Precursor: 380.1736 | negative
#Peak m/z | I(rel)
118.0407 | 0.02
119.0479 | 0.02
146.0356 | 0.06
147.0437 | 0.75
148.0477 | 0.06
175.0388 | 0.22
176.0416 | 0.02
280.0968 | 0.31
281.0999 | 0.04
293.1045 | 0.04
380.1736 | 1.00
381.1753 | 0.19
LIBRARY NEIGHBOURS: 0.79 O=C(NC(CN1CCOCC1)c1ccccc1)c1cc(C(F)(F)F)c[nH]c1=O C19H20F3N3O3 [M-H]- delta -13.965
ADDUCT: [M-H]-
CANDIDATE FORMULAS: C20H23N5O3 (+2.1 ppm), C12H27F4N5O2S (-3.4 ppm), C17H33Cl2N3S (+9.6 ppm); 60 CHNOPSFCl formulas within 10 ppm
FORMULA: C20H23N5O3
FRAGMENTS: 293.1045 C16H13N4O2-; 146.0356 C7H4N3O-
SMILES: Cn1ncc2c(O)c(C(=O)NC(CN3CCOCC3)c3ccccc3)cnc21
NAME: 4-hydroxy-1-methyl-N-[2-(morpholin-4-yl)-1-phenylethyl]-1H-pyrazolo[3,4-b]pyridine-5-carboxamide
INSTRUMENT: Bruker timsTOF Pro 2
COLLISION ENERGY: stepped 20/40/60 eV
CCS: 196.9
